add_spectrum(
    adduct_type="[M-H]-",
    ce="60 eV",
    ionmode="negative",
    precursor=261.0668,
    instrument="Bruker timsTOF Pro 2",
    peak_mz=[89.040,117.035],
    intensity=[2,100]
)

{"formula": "C16H10N2O2", "smiles": "c12ccccc1cc(C(=O)Nc1cccc(C#N)c1)o2"}
